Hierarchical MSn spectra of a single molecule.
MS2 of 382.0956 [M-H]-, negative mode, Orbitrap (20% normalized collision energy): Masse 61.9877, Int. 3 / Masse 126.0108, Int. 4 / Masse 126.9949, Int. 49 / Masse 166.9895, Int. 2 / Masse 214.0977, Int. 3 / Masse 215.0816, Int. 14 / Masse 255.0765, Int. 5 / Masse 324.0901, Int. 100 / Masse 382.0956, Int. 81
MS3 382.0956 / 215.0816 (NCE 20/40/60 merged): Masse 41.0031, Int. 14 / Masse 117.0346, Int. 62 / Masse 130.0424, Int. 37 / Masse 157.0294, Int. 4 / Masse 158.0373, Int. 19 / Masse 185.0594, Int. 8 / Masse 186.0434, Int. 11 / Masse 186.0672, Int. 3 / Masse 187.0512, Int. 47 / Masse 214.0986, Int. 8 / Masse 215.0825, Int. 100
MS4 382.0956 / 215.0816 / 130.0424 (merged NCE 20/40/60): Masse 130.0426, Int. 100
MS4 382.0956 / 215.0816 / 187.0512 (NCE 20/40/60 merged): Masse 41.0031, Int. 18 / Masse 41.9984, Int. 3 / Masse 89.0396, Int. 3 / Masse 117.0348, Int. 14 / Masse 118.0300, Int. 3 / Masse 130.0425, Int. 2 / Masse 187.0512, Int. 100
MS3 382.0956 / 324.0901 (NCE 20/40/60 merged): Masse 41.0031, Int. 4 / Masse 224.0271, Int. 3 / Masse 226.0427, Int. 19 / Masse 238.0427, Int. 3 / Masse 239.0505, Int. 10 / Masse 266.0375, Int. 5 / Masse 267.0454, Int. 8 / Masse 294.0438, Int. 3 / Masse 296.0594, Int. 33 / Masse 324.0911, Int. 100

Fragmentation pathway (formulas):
C20H17ClN3O3-, minus C2H2O2 gives C18H15ClN3O-
Formula: C20H18ClN3O3
Smiles: CCOc1ccc(-c2cccc(NC(=O)COc3ccc(Cl)cc3)c2)nn1
